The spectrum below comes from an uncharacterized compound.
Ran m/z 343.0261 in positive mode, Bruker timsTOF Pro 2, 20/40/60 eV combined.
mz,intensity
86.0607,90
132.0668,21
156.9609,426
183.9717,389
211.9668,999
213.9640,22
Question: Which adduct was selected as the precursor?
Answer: [M+H]+
Question: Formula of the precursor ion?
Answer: C14H13Cl2N2O4+
Question: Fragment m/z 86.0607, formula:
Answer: C4H8NO+
Question: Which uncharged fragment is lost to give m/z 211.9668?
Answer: C5H9NO3
Question: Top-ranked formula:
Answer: C14H12Cl2N2O4
Question: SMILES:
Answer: O=C(O)C1COCCN1C(=O)c1[nH]c2ccc(Cl)cc2c1Cl
Question: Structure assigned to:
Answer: 4-(3,5-dichloro-1H-indole-2-carbonyl)morpholine-3-carboxylic acid
